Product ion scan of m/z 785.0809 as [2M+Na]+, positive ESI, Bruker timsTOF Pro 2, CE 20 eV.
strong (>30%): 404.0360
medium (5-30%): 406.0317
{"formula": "C15H15N3O5S2"}
